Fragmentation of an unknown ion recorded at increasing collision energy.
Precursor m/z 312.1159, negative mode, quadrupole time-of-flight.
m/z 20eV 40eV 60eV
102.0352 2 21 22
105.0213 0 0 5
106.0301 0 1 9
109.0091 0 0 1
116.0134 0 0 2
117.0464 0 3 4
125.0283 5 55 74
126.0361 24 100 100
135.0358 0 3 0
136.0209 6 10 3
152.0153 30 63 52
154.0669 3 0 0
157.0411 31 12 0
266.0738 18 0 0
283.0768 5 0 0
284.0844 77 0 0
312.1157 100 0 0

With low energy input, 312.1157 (C17H15FN3O2-) is the prominent product ion; with high energy input, 126.0361 (C6H5FNO-) is.
Question: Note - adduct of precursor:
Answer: [M-H]-
Question: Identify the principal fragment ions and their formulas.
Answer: 284.0844 C15H11FN3O2-, 266.0738 C15H9FN3O-, 157.0411 C9H5N2O-, 152.0153 C7H3FNO2-, 126.0361 C6H5FNO-, 125.0283 C6H4FNO-, 102.0352 C7H4N-
Question: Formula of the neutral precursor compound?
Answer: C17H16FN3O2
Question: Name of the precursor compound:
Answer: 2-[(4-cyanophenyl)amino]-N-(2-ethoxy-4-fluorophenyl)acetamide
Question: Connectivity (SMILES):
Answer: CCOc1cc(F)ccc1NC(=O)CNc1ccc(C#N)cc1
